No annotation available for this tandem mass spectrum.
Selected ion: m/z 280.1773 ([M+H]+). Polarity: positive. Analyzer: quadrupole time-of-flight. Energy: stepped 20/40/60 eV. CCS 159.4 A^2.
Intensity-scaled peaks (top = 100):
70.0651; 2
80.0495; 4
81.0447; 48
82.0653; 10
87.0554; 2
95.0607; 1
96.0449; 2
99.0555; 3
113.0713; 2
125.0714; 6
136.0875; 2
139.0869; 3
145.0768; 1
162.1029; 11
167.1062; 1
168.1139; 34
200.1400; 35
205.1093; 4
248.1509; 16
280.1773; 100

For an [M+H]+ ion, the uncharged species has mass 280.1773 - 1.0073 = 279.1700 Da.
Tolerance 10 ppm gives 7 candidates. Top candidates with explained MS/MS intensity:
C13H21N5O2 +1.8 ppm, 100%
C10H22FN5O3 -2.3 ppm, 37%
C11H26N3O3P -4.1 ppm, 39%
In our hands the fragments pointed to C13H21N5O2: +1.8 ppm, RDBE 6.
What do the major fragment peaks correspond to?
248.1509 C12H18N5O+, loss of methanol (CH4O)
205.1093 C10H13N4O+, loss of C3H9NO
200.1400 C9H18N3O2+, loss of C4H4N2
168.1139 C8H14N3O+, loss of C5H8N2O
162.1029 C9H12N3+, loss of C4H10N2O2
125.0714 C6H9N2O+, loss of C7H13N3O
82.0653 C5H8N+, loss of C8H14N4O2
81.0447 C4H5N2+, loss of C9H17N3O2
80.0495 C5H6N+, loss of C8H16N4O2
Fragment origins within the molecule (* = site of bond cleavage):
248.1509 *CCN1C(=O)NC2CN(Cc3cc[nH]n3)CCC21
205.1093 *C(=O)NC1CN(Cc2cc[nH]n2)CCC1*
200.1400 *N1CCC2C(C1)NC(=O)N2CCOC
162.1029 *C1CCN(Cc2cc[nH]n2)CC1*
Record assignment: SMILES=COCCN1C(=O)NC2CN(Cc3cc[nH]n3)CCC21; formula=C13H21N5O2
